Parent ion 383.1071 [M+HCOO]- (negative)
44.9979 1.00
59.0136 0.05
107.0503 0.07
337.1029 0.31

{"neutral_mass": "338.1089", "formula": "C19H18N2O2S", "neutral_losses": "CH2O2 (formic acid from the adduct) to 337.1029", "groups": "amide, benzene ring, pyridine, thiophene", "smiles": "c1cccc(OCC(=O)NCc2cncc(-c3ccsc3)c2)c1C", "instrument": "Orbitrap ID-X", "collision_energy": "NCE 20"}
